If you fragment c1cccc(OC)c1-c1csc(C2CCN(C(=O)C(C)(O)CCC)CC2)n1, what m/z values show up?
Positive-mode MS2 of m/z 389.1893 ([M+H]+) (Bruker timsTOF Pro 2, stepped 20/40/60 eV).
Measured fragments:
major [30-100%]: 275.1221 [C15H19N2OS+], 371.1801 [C21H27N2O2S+], 389.1909 [C21H29N2O3S+]. moderate [5-30%]: 150.0144, 165.0324, 192.0489 [C10H10NOS+], 204.0488 [C11H10NOS+], 242.0645 [C14H12NOS+], 258.0960 [C15H16NOS+], 273.1071 [C15H17N2OS+], 301.1017 [C16H17N2O2S+], 343.1855 [C20H27N2OS+].
